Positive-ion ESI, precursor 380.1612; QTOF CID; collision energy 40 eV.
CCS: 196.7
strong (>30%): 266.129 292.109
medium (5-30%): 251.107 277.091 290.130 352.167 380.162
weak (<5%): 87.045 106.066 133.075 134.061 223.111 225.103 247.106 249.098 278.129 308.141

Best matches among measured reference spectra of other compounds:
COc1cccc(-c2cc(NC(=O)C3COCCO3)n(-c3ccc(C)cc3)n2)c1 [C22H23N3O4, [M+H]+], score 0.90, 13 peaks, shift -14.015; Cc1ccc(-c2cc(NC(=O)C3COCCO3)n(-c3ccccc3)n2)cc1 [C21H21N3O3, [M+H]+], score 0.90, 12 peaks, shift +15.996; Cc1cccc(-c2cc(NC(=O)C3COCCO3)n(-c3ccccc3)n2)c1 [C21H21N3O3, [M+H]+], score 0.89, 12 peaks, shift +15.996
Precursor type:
[M+H]+
Monoisotopic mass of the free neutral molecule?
379.1532
Which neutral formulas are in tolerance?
C10H26FN5O7S (+0.6 ppm), C21H21N3O4 (+1.9 ppm), C13H26ClN7O2S (-4.7 ppm); 93 CHNOPSFCl formulas within 10 ppm
Suggest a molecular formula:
C21H21N3O4
Calculated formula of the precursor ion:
C21H22N3O4+
Fragment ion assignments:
352.167 C20H22N3O3+, 292.109 C17H14N3O2+, 290.130 C18H16N3O+, 266.129 C16H16N3O+
Enter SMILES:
COc1cccc(-c2cc(NC(=O)C3COCCO3)n(-c3ccccc3)n2)c1
